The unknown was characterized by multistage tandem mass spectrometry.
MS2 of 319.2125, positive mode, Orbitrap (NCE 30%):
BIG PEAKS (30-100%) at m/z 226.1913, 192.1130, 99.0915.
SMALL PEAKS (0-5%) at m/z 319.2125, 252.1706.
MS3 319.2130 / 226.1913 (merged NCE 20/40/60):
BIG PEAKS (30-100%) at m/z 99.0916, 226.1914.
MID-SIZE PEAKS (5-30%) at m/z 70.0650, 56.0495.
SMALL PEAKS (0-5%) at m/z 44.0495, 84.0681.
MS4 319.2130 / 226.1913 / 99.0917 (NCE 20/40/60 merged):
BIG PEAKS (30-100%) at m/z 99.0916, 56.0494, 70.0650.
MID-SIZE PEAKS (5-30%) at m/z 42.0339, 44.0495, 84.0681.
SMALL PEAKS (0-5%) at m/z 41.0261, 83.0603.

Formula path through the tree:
C17H27N4O2+, minus C5H3NO gives C12H24N3O+, minus C7H13NO gives C5H11N2+
What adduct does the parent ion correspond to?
[M+H]+
What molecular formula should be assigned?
C17H26N4O2
Which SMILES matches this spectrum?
CC1CCCCN1C(=O)CN1CCN(C(=O)c2ccc[nH]2)CC1
